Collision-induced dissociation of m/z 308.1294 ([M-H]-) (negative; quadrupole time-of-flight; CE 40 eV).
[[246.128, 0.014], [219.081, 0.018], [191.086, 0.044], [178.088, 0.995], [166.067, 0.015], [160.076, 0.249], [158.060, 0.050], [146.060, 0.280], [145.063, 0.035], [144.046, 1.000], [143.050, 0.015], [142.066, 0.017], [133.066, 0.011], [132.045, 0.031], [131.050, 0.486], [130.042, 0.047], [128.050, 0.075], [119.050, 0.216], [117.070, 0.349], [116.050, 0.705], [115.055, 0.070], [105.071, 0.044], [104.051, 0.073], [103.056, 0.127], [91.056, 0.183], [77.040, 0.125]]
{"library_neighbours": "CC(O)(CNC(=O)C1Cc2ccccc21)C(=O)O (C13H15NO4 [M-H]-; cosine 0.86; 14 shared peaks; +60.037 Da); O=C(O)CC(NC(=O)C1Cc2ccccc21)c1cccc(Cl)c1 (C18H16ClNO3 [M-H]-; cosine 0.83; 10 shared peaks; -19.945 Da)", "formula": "C19H19NO3", "groups": "carboxylic acid, amide, benzene ring", "smiles": "c1cccc(C(CCC(=O)O)NC(=O)C2Cc3ccccc32)c1", "name": "4-({bicyclo[4.2.0]octa-1,3,5-trien-7-yl}formamido)-4-phenylbutanoic acid"}
